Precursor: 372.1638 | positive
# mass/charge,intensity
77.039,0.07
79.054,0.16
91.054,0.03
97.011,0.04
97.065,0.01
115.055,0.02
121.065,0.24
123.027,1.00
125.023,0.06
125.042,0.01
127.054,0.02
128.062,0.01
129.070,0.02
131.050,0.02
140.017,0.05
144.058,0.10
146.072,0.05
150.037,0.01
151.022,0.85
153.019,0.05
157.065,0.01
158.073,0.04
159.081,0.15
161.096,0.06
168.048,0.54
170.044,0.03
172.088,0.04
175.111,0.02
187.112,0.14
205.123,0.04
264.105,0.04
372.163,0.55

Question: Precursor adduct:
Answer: [M+H]+
Question: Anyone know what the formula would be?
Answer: C21H25NO3S
Question: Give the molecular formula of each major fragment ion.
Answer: 187.112 C13H15O+; 168.048 C8H10NOS+; 159.081 C11H11O+; 151.022 C8H7OS+; 144.058 C10H8O+; 123.027 C7H7S+; 121.065 C8H9O+; 79.054 C6H7+
Question: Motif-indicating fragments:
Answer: 77.039 = phenyl
Question: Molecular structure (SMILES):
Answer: COc1ccc(C2(CNC(=O)c3sccc3C3CC3)CCOCC2)cc1
Question: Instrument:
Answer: Bruker timsTOF Pro 2
Question: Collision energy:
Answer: stepped 20/40/60 eV
Question: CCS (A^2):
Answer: 187.9
